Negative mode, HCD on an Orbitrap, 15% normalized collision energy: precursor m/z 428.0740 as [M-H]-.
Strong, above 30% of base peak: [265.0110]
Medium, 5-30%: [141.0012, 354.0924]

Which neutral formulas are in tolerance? C11H17ClFN7O8 (+0.4 ppm), C20H19N3O4S2 (-1.0 ppm), C14H22Cl2FN5O3S (+1.9 ppm), C14H16ClN7O7 (+3.0 ppm); 130 CHNOPSFCl formulas within 5 ppm. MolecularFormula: C20H19N3O4S2. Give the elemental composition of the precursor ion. C20H18N3O4S2-. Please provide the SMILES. CCOc1ccc(NC(=O)CSc2ccc(S(=O)(=O)c3ccccc3)nn2)cc1. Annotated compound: 2-{[6-(BENZENESULFONYL)PYRIDAZIN-3-YL]SULFANYL}-N-(4-ETHOXYPHENYL)ACETAMIDE.
